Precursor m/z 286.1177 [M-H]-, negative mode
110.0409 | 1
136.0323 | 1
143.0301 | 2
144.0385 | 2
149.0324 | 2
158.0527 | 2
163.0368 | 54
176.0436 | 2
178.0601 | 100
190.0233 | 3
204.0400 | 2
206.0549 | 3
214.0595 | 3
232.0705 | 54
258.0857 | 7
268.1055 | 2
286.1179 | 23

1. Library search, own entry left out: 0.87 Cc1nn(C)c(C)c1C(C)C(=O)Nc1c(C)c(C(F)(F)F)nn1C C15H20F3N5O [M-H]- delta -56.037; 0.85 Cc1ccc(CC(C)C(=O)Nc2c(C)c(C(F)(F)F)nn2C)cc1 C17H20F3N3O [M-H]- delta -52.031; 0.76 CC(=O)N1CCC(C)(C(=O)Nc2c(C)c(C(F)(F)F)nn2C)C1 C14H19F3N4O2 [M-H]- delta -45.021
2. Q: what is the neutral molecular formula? C13H16F3N3O
3. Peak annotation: 258.0857 C11H11F3N3O-; 232.0705 C9H9F3N3O-; 206.0549 C7H7F3N3O-; 190.0233 C6H3F3N3O-; 178.0601 C6H7F3N3-
4. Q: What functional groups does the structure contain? amide; pyrazole; trifluoromethyl
5. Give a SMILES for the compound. Cc1c(C(F)(F)F)nn(C)c1NC(=O)C1CC=CCC1
6. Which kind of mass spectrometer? Bruker timsTOF Pro 2
7. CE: 40 eV
8. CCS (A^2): 162.8
